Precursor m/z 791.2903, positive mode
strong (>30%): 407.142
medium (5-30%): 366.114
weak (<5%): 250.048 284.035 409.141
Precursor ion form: [2M+Na]+. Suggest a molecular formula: C21H24N2O3S. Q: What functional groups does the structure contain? amide, thioether, benzene ring, furan. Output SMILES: Cc1noc(C)c1NC(=O)c1oc2ccccc2c1CSC1CCCCC1. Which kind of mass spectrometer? Bruker timsTOF Pro 2. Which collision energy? 40 eV. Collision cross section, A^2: 273.0.
